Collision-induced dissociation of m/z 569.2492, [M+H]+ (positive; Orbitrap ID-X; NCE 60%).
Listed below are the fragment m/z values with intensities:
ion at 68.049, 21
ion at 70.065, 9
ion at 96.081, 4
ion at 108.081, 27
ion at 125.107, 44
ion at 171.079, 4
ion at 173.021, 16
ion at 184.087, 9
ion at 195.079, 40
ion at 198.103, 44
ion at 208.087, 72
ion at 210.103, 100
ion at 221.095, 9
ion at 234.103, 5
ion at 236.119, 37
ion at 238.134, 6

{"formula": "C29H31F3N6O3", "precursor_ion": "C29H32F3N6O3+", "fragments": "210.103 C13H12N3+; 208.087 C13H10N3+; 198.103 C12H12N3+", "diagnostic_ions": "70.065 = pyrrolinium (proline/pyrrolidine immonium)", "class": "Benzoic acids and derivatives", "smiles": "O=C(NCC(=O)N1CCC(NC2CCC(O)(c3ccc(-c4ncccn4)cn3)CC2)C1)c1cccc(C(F)(F)F)c1"}
